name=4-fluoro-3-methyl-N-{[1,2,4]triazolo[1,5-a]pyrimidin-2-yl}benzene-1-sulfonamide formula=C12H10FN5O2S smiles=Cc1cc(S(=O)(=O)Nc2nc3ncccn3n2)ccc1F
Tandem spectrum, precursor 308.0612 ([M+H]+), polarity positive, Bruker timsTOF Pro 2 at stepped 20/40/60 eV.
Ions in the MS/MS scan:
m/z & Int. & ion \\
95.0480 & 3 &  \\
109.0451 & 8 & C7H6F+ \\
135.0544 & 58 &  \\
149.0513 & 13 &  \\
201.0696 & 4 &  \\
242.0844 & 12 &  \\
290.0511 & 2 & C12H9FN5OS+ \\
308.0615 & 100 & C12H11FN5O2S+ \\
Collision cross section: 166.1
